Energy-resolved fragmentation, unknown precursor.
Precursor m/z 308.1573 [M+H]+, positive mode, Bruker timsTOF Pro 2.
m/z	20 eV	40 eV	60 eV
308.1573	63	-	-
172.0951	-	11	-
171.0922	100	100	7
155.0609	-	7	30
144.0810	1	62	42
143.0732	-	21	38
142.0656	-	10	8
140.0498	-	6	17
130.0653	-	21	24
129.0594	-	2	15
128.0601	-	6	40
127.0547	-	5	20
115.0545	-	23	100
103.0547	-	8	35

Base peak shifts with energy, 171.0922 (C11H11N2+) first, then 115.0545 (C9H7+) at the top of the ramp.
Q: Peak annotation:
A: 171.0922 C11H11N2+, 155.0609 C10H7N2+, 144.0810 C10H10N+, 143.0732 C10H9N+, 142.0656 C10H8N+, 140.0498 C10H6N+, 130.0653 C9H8N+, 129.0594 C6H8FNO+
Q: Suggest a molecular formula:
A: C16H19F2N3O
Q: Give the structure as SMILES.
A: Cn1nccc1-c1ccccc1CN1CCC(O)(C(F)F)C1
